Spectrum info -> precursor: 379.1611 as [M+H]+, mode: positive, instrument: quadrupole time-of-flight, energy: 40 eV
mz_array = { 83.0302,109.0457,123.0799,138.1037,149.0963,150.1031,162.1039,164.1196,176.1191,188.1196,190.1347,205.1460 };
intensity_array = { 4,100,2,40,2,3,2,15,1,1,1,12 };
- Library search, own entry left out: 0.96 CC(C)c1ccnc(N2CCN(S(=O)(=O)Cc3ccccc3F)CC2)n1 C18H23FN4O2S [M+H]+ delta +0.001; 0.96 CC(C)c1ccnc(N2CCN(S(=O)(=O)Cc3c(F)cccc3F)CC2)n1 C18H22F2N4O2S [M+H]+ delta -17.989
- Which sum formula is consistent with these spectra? C18H23FN4O2S
- Assign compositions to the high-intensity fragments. 109.0457 C7H6F+
- SMILES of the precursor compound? C1CN(c2nccc(C(C)C)n2)CCN1S(=O)(=O)Cc1cccc(F)c1
